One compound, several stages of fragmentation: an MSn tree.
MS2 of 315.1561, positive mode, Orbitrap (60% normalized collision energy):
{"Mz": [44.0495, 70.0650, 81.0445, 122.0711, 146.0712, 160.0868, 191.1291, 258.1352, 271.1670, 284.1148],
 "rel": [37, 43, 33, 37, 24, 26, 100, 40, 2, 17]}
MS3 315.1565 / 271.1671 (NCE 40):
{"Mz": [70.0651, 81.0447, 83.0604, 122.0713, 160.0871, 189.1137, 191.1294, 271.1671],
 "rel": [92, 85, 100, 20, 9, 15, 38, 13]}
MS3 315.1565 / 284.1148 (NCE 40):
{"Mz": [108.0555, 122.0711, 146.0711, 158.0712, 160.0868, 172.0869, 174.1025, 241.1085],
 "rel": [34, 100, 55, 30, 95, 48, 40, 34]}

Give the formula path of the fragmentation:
C15H19N6O2+, minus CO2 gives C14H19N6+
C15H19N6O2+, minus CH5N gives C14H14N5O2+
adduct: [M+H]+
formula: C15H18N6O2
smiles: n1ccc(N2CC3CN(c4cc(=O)n(C)c(=O)[nH]4)CC3C2)nc1
